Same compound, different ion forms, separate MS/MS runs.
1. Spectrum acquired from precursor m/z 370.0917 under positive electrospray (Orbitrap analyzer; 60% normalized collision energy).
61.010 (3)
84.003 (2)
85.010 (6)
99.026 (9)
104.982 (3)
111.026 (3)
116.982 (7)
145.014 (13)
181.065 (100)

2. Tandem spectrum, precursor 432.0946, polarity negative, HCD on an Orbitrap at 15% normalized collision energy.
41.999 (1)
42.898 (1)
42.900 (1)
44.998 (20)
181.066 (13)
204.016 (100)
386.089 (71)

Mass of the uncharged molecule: 387.0950 from 370.0917 as [M+H-H2O]+; 387.0964 from 432.0946 as [M+HCOO]-.
Q: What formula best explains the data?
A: C20H21NO3S2
Q: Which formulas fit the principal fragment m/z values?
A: from the [M+HCOO]- precursor, 386.089 C20H20NO3S2-; 204.016 C7H10NO2S2-; 181.066 C13H9O-
Q: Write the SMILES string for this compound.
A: O=C(NCC1(O)CSCCSC1)C1c2ccccc2Oc2ccccc21
Q: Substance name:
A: N-[(6-hydroxy-1,4-dithiepan-6-yl)methyl]-9H-xanthene-9-carboxamide
